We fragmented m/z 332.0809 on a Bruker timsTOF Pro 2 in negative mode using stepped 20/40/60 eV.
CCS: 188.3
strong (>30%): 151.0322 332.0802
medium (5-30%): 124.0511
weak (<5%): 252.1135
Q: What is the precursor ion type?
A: [M-H]-
Q: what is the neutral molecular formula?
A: C16H16ClN3O3
Q: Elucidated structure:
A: Cn1cc(C(=O)N2CC(C(=O)O)C(c3ccc(Cl)cc3)C2)cn1
